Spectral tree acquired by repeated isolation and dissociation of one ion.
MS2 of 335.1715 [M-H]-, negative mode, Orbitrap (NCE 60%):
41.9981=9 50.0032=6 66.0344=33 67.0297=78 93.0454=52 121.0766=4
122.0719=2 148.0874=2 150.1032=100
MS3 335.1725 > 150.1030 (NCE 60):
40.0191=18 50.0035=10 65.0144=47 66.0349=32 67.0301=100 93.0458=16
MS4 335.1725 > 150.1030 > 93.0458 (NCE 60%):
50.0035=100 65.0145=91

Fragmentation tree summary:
C16H23N4O4- -(C8H11NO4)-> C8H12N3- -(C3H7N)-> C5H5N2-
1. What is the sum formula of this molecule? C16H24N4O4
2. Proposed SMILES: CC1CN(C(=O)N2CCC(n3ccc(C(=O)O)n3)CC2)CC(C)O1
